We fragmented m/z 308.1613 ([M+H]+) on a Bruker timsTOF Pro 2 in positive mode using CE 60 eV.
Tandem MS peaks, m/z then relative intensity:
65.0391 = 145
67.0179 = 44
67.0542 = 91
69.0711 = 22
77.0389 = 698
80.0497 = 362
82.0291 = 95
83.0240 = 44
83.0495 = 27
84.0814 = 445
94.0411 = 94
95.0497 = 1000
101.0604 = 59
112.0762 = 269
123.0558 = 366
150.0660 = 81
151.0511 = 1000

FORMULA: C15H21N3O4
FRAGMENTS: 151.0511 C7H7N2O2+, 123.0558 C6H7N2O+, 112.0762 C6H10NO+, 95.0497 C6H7O+, 84.0814 C5H10N+, 80.0497 C5H6N+, 77.0389 C6H5+, 65.0391 C5H5+
SMILES: CCOC(=O)C1CCCN(C(=O)c2c(C)c(C)n[nH]c2=O)C1
